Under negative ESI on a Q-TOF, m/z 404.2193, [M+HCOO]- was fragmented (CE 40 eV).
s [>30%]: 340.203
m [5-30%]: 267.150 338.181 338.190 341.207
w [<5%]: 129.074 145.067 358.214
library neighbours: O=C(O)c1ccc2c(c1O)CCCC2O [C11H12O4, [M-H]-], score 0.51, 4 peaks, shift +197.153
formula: C20H29N3O3
precursor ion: C21H30N3O5-
neutral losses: CH2O2 (formic acid from the adduct) to 358.214
smiles: CN(C)C(=O)CN1CCC(NC(=O)C2(O)CCc3ccccc3C2)CC1
